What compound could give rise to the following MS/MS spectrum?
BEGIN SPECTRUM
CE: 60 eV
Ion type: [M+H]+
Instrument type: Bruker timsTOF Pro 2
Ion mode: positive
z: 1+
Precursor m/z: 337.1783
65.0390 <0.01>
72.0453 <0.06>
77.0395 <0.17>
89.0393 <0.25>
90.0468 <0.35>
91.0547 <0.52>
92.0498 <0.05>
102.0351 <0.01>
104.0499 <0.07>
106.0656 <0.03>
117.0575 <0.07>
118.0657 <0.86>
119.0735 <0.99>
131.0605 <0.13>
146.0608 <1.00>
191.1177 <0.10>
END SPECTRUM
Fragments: 146.0608 C9H8NO+, 119.0735 C8H9N+, 118.0657 C8H8N+, 91.0547 C7H7+, 90.0468 C7H6+
Diagnostic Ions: 91.0547 = benzyl/tropylium, 77.0395 = phenyl
Formula: C18H20N6O
Groups: amide, aniline nitrogen, benzene ring
Smiles: n1(-c2ccccc2)nnnc1CNc1ccc(CC(=O)N(C)C)cc1
